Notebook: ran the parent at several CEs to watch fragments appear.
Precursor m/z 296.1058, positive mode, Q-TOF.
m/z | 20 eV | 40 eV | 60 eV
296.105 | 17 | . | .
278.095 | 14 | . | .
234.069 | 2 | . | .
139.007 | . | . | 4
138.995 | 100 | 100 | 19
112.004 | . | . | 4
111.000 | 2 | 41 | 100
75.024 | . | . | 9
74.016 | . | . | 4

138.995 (C7H4ClO+) dominates at low energy and 111.000 (C6H4Cl+) at high energy.
Question: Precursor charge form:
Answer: [M+H]+
Question: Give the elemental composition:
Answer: C15H18ClNO3
Question: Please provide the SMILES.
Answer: O=C(O)CCC1CCCN(C(=O)c2cccc(Cl)c2)C1
